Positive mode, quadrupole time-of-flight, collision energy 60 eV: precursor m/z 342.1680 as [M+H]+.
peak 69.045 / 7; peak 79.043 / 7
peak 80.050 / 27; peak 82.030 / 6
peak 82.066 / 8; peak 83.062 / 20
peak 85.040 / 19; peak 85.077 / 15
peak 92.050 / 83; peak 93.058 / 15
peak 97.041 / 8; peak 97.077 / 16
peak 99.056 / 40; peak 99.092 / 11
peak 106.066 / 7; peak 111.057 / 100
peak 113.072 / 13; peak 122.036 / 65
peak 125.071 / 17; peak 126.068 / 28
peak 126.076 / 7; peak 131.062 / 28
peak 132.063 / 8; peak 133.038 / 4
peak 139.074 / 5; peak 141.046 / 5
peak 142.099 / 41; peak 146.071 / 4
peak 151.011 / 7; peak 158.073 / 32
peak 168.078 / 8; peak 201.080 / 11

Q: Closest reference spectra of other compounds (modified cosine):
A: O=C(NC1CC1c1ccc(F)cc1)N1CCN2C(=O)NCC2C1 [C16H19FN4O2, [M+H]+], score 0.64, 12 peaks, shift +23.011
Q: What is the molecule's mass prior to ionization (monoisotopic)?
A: 341.1600
Q: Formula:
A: C16H19N7O2
Q: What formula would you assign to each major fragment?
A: 122.036 C5H4N3O+, 111.057 C5H7N2O+, 92.050 C6H6N+
Q: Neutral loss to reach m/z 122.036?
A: C11H16N4O
Q: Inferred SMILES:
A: O=C(Nc1ccn(Cc2ccncc2)n1)N1CCN2C(=O)NCC2C1
